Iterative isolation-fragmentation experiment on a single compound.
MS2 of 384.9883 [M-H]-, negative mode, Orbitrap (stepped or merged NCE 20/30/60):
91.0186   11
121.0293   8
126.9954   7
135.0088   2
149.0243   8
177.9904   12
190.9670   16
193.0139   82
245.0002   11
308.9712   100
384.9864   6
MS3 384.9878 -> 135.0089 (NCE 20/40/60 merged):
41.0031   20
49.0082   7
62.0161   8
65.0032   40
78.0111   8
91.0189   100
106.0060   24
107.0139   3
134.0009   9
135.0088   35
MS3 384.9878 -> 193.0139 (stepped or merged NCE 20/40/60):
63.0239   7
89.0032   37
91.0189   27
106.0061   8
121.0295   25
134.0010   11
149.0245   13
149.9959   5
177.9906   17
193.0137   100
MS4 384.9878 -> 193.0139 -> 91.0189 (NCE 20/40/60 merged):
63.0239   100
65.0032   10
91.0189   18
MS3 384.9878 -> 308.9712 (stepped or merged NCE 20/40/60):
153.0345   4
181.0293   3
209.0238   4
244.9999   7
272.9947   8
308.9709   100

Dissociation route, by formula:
C16H11Cl2O7- -(C9H8Cl2O4)-> C7H3O3-
C16H11Cl2O7- -(C2H4O3)-> C14H7Cl2O4-
Which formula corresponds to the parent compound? C16H12Cl2O7. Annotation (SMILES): COc1c(Cl)c(C)c(Cl)c(O)c1C(=O)c1c(O)cc(O)cc1C(=O)O.
